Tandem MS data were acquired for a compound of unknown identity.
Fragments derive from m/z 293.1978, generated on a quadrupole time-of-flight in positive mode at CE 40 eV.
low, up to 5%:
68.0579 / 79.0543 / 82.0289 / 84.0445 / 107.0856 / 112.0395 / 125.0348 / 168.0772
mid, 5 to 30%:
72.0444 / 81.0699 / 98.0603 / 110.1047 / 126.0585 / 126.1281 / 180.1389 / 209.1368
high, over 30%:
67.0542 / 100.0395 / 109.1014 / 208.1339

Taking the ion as [M+H]+, the neutral mass is 293.1978 - 1.0073 = 292.1905 Da.
We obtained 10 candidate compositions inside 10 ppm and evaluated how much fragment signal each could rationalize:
C8H24N10S -0.3 ppm, 66%
C15H24N4O2 +2.0 ppm, 89%
C12H28N4O2S -9.5 ppm, 64%
Result: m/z 125.0348 explained (C5H5N2O2+, C15H24N4O2); not explained (C8H24N10S).
The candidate C15H24N4O2 wins on explained fragment intensity; error +2.0 ppm, RDBE 6.
Working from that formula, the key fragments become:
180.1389 C11H18NO+, loss of C4H7N3O
126.1281 C8H16N+, loss of C7H9N3O2
109.1014 C8H13+, loss of C7H12N4O2
98.0603 C5H8NO+, loss of C10H17N3O
81.0699 C6H9+, loss of C9H16N4O2
72.0444 C3H6NO+, loss of C12H19N3O
67.0542 C5H7+, loss of C10H18N4O2
Parts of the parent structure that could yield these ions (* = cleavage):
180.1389 *CCC(=O)N1CC2(CCC2)CC1C
126.1281 *N1CC2(CCC2)CC1C
109.1014 *CC1(CC(*)C)CCC1
81.0699 *CC1(C*)CCC1
Taken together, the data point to CC1CC2(CCC2)CN1C(=O)CCc1nc(N(C)C)no1 (C15H24N4O2).
